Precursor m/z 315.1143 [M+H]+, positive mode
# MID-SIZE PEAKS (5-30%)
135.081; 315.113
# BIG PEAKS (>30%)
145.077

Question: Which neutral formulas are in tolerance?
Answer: C11H23ClN2O4S (+1.0 ppm), C17H15FN2O3 (+1.1 ppm), C13H14N8S (+2.6 ppm), C14H19ClF4O (+3.1 ppm); 53 CHNOPSFCl formulas within 10 ppm
Question: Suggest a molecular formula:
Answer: C17H15FN2O3
Question: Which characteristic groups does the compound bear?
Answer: ester; methoxy; benzene ring; pyridine; imidazole; aryl fluoride
Question: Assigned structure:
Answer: COc1ccc(C(=O)OCc2cn3cc(C)ccc3n2)cc1F
Question: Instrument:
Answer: Bruker timsTOF Pro 2
Question: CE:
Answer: 20 eV
Question: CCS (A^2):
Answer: 176.7
